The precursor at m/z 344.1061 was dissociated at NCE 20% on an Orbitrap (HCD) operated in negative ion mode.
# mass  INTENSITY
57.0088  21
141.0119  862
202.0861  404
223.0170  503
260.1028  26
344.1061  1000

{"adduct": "[M-H]-", "precursor_ion": "C17H18N3O3S-", "formula": "C17H19N3O3S", "groups": "amide; benzene ring; thiophene", "name": "N-(3,4-dimethylphenyl)-4-oxo-4-[2-(thien-2-ylcarbonyl)hydrazino]butanamide", "smiles": "c1csc(C(=O)NNC(=O)CCC(=O)Nc2ccc(C)c(C)c2)c1"}
